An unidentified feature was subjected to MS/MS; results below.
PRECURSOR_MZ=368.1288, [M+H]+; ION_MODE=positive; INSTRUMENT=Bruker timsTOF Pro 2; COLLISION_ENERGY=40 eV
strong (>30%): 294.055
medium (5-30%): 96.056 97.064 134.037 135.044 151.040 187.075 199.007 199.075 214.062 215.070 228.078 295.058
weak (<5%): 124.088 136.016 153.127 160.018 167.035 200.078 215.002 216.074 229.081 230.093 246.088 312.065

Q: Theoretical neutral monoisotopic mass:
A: 367.1202
Q: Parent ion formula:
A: C16H22N3O5S+
Q: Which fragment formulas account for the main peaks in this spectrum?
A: 294.055 C12H12N3O4S+, 215.002 C8H7O5S+, 199.007 C8H7O4S+, 151.040 C8H7O3+, 135.044 C8H7O2+, 134.037 C3H8N3OS+, 96.056 C4H6N3+
Q: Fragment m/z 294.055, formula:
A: C12H12N3O4S+
Q: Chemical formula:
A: C16H21N3O5S
Q: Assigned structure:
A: CCC(C)n1nc(NS(=O)(=O)c2ccc(OC)c(C(=O)O)c2)cc1C
Q: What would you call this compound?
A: 5-{[1-(butan-2-yl)-5-methyl-1H-pyrazol-3-yl]sulfamoyl}-2-methoxybenzoic acid
